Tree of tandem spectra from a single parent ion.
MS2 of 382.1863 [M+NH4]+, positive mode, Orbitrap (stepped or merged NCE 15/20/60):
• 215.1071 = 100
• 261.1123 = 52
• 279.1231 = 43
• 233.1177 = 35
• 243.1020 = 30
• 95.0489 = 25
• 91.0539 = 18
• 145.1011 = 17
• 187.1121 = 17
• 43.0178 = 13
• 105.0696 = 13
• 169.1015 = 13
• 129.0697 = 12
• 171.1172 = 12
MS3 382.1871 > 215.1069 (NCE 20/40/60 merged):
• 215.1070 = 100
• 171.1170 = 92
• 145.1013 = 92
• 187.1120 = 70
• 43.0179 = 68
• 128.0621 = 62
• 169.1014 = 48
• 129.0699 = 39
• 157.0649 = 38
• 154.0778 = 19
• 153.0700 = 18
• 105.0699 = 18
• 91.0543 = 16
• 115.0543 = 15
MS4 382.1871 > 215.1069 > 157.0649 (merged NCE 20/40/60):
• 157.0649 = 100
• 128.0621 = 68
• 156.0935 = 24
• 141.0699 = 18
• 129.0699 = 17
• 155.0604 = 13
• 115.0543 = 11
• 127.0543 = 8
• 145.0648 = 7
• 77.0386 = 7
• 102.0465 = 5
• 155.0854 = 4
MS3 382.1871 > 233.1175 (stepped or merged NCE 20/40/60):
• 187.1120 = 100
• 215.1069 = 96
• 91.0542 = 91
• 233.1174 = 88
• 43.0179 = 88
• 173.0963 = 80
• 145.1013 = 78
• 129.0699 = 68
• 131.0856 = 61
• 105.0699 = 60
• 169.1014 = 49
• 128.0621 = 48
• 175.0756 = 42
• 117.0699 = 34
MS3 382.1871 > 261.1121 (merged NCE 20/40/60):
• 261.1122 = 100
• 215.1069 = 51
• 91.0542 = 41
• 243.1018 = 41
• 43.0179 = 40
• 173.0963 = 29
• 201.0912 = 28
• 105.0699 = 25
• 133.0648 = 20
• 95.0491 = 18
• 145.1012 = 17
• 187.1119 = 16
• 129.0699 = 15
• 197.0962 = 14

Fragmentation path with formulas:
C19H28NO7+ -(C5H13NO5)-> C14H15O2+ -(C3H6O)-> C11H9O+
C19H28NO7+ -(C5H11NO4)-> C14H17O3+
C19H28NO7+ -(C4H11NO3)-> C15H17O4+
1. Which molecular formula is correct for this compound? C19H24O7
2. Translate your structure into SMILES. C1(=O)OC2C=C(C)C(O)CC(=O)C(C)(O)CC(OC(=O)C(=C)C)C2C1=C
